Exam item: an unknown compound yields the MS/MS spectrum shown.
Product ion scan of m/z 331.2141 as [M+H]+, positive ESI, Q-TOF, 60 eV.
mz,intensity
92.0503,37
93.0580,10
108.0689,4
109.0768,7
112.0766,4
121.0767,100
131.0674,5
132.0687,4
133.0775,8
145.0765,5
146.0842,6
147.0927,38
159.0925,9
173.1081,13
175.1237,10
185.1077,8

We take [M+H]+, so the intact neutral weighs 331.2141 - 1.0073 = 330.2068 Da.
10 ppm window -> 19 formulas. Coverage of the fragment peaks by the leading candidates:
C11H26N10S +1.7 ppm, 85%
C18H26N4O2 +3.8 ppm, 98%
C13H24F2N8 -7.2 ppm, 88%
C23H26N2 -8.4 ppm, 97%
C11H23FN10O +8.4 ppm, 90%
C18H26N4O2 explains m/z 112.0766 as C6H10NO+, a fragment for which C23H26N2 has no subformula.
The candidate C18H26N4O2 wins on explained fragment intensity; error +3.8 ppm, RDBE 8.
Going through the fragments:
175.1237 C11H15N2+, loss of C7H12N2O2
173.1081 C11H13N2+, loss of C7H14N2O2
159.0925 C10H11N2+, loss of C8H16N2O2
147.0927 C9H11N2+, loss of C9H16N2O2
121.0767 C7H9N2+, loss of C11H18N2O2
93.0580 C6H7N+, loss of C12H20N3O2
92.0503 C6H6N+, loss of C12H21N3O2
With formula C18H26N4O2, the structure that explains the spectrum is Cc1ccc(N2CCC(C(=O)NCCNC(=O)C3CC3)CC2)nc1.
